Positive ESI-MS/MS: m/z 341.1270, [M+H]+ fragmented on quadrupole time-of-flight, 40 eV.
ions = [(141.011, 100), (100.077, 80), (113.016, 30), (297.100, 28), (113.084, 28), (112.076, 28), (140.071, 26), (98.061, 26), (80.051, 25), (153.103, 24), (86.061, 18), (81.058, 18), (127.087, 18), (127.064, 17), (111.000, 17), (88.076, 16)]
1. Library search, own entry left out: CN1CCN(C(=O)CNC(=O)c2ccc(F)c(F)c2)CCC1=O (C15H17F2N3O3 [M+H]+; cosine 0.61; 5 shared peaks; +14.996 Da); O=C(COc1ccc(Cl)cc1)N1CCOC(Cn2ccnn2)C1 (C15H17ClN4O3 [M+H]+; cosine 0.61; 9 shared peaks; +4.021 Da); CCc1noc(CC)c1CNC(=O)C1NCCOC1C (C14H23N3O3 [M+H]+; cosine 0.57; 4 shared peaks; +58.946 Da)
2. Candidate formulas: C17H17ClN6 (-1.8 ppm), C16H21ClN2O4 (+2.2 ppm), C14H26ClO5P (-2.7 ppm), C13H23F2N2O2PS (+3.3 ppm), C15H21F4O2P (-5.3 ppm); 72 CHNOPSFCl formulas within 10 ppm
3. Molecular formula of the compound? C16H21ClN2O4
4. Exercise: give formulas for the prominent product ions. 141.011 C7H6ClO+, 113.016 C6H6Cl+, 100.077 C5H10NO+
5. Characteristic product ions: 100.077 = methylene-morpholinium
6. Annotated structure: O=C(COc1ccccc1Cl)N1CC(O)C(N2CCOCC2)C1
